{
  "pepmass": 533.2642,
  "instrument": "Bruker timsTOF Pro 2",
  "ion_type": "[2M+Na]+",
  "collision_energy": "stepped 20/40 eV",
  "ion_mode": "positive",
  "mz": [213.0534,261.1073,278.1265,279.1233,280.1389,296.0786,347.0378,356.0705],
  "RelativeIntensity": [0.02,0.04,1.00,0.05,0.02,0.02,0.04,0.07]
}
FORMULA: C15H17N3O
PRECURSOR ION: C30H34N6NaO2+
